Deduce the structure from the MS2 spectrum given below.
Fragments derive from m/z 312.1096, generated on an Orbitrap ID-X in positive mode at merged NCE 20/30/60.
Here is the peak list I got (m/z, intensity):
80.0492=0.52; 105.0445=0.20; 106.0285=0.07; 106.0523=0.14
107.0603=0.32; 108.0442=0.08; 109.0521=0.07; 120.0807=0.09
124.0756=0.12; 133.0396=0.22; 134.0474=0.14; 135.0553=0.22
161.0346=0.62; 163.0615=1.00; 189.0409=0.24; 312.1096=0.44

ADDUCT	[M+H]+
FORMULA	C15H13N5O3
SMILES	COc1ccc(NC(=O)Nc2ccc3[nH]nnc(=O)c3c2)cc1
